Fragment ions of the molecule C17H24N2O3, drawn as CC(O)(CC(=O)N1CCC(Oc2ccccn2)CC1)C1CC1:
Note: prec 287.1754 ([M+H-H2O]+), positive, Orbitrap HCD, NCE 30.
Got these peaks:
s above 30% of base peak: m/z 109.0644 [C7H9O+] / 84.0804 [C5H10N+] / 192.1378 [C12H18NO+] / 81.0695 [C6H9+] / 110.0596 [C6H8NO+] / 96.0440 [C5H6NO+]
m 5-30%: m/z 67.0539 [C5H7+] / 150.0910 [C9H12NO+] / 82.0647 [C5H8N+] / 204.1015 [C12H14NO2+] / 176.1066 [C11H14NO+] / 122.0960 [C8H12N+]
